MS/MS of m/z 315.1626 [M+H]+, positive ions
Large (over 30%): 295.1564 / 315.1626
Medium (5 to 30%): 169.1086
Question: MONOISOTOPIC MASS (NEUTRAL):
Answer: 314.1554
Question: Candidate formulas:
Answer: C14H20F2N4O2 (-0.3 ppm), C9H21ClF2N8 (+2.4 ppm), C13H27FO5S (-3.2 ppm); 17 CHNOPSFCl formulas within 5 ppm
Question: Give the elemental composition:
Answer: C14H20F2N4O2
Question: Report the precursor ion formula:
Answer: C14H21F2N4O2+
Question: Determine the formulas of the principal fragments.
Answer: 295.1564 C14H20FN4O2+; 169.1086 C7H13N4O+
Question: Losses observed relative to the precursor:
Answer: FH (hydrogen fluoride) to 295.1564
Question: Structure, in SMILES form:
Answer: O=C(C1CCC(F)(F)CC1)N1CCCC(c2nc(=O)[nH][nH]2)C1
Question: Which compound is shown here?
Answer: 5-[1-(4,4-difluorocyclohexanecarbonyl)piperidin-3-yl]-2,3-dihydro-1H-1,2,4-triazol-3-one
Question: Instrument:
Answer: Orbitrap ID-X
Question: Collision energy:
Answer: NCE 15
